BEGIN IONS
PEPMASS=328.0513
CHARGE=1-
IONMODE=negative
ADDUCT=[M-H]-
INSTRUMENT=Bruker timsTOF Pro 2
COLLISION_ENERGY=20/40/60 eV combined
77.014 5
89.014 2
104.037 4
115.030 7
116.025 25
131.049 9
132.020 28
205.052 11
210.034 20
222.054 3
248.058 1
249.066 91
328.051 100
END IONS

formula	C14H11N5O3S
smiles	CS(=O)(=O)Nc1cccc(-c2noc(-c3cc(C#N)c[nH]3)n2)c1
name	N-{3-[5-(4-cyano-1H-pyrrol-2-yl)-1,2,4-oxadiazol-3-yl]phenyl}methanesulfonamide
